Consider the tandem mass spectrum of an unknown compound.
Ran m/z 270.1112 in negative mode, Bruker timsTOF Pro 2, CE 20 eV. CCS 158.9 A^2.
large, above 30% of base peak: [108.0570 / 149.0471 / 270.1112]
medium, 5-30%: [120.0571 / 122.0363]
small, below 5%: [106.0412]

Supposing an [M-H]- ion, M works out to 270.1112 + 1.0073 = 271.1185 Da.
10 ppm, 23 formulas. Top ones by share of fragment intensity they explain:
C9H22NO6P 0.0 ppm, 100%
C12H13N7O +1.2 ppm, 100%
C11H17N3O5 +6.1 ppm, 100%
C16H17NO3 -8.7 ppm, 100%
Fragment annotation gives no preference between C12H13N7O and C11H17N3O5; C12H13N7O is the formula (+1.2 ppm, RDBE 10).
The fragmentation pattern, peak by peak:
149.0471 C6H5N4O-, loss of C6H7N3
122.0363 C5H4N3O-, loss of C7H8N4
120.0571 C6H6N3-, loss of C6H6N4O
108.0570 C5H6N3-, loss of C7H6N4O
106.0412 C5H4N3-, loss of C7H8N4O
Bond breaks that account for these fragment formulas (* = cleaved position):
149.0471 *N(*)c1ncnc2onc(C)c12
122.0363 *c1ncnc2onc(*)c12
120.0571 *CCCC(*)c1ncn[nH]1
108.0570 *CCC(*)c1ncn[nH]1
Structure: Cc1noc2ncnc(N3CCCC3c3ncn[nH]3)c12 (C12H13N7O).
